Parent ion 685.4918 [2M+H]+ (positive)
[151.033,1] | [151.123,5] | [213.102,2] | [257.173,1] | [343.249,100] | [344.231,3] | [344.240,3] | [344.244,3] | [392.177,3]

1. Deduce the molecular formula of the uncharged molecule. C20H30N4O
2. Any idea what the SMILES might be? Cc1c(C(C)NCc2ccc(NC(=O)C(C)C)cc2)cnn1C(C)C
3. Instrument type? Bruker timsTOF Pro 2
4. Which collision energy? 20 eV
5. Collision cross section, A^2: 284.5
